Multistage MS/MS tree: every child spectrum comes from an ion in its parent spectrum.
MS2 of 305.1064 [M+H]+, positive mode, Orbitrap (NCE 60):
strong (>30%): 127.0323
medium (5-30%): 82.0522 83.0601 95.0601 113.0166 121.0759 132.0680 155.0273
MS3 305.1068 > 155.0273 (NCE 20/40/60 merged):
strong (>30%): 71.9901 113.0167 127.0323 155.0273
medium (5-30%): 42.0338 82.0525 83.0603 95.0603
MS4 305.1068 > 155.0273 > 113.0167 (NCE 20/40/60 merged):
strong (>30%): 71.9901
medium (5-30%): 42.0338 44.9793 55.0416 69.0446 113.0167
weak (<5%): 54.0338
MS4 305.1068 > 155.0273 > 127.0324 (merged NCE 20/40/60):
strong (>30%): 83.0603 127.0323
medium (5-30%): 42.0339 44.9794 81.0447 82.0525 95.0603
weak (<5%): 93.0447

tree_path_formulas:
C14H17N4O2S+ -(C8H10N2O)-> C6H7N2OS+ -(C2H2O)-> C4H5N2S+
C14H17N4O2S+ -(C8H10N2O)-> C6H7N2OS+ -(CO)-> C5H7N2S+
Identify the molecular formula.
C14H16N4O2S
Best-matching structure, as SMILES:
c1cc(NC(=O)CSc2nccn2C)ccc1NC(C)=O
